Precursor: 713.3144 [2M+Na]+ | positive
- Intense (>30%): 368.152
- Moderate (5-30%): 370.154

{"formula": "C17H23N5OS", "fragments": "368.152 C17H23N5NaOS+", "instrument": "Bruker timsTOF Pro 2", "collision_energy": "60 eV", "ccs": "273.9"}
